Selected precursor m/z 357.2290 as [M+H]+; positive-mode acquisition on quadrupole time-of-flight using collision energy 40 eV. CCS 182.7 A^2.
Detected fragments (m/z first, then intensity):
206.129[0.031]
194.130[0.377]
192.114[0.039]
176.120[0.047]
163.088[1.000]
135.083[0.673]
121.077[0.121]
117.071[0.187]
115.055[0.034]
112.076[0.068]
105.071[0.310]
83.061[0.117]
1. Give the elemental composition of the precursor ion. C20H29N4O2+
2. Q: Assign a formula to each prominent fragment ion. 194.130 C10H16N3O+; 163.088 C9H11N2O+; 135.083 C9H11O+
3. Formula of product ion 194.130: C10H16N3O+
4. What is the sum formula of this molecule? C20H28N4O2
5. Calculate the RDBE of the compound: 9
6. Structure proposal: CC(NCC1CCC(=O)N(C)C1c1nccn1C)c1cccc(CO)c1
